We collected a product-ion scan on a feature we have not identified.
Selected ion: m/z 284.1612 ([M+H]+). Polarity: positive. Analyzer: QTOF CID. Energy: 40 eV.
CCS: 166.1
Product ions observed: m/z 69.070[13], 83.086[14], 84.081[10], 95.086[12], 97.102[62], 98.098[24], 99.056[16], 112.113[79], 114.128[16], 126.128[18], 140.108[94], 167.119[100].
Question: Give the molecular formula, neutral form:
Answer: C13H21N3O4
Question: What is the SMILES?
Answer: CC1CC(C)CN(C(=O)Cn2nc(COC)oc2=O)C1
Question: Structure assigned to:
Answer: 3-[2-(3,5-dimethylpiperidin-1-yl)-2-oxoethyl]-5-(methoxymethyl)-2,3-dihydro-1,3,4-oxadiazol-2-one
